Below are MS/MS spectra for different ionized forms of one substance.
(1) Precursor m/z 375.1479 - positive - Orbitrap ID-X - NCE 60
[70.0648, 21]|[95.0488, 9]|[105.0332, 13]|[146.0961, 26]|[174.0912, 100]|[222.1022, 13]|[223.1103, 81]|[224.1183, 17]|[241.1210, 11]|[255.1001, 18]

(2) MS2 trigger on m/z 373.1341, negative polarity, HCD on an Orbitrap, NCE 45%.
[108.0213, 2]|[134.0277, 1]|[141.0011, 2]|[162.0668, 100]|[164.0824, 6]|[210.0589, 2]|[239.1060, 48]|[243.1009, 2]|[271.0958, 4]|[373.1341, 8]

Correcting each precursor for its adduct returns 374.1406 from 375.1479 as [M+H]+; 374.1414 from 373.1341 as [M-H]-.
Best-fit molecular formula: C18H22N4O3S. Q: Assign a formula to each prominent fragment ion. from the [M+H]+ precursor, 224.1183 C14H14N3+, 222.1022 C14H12N3+, 105.0332 C7H5O+, 70.0648 C4H8N+. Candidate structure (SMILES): Cc1c(NC(=O)c2ccc(S(=O)(=O)N3CCCC3)cc2)n[nH]c1C1CC1.
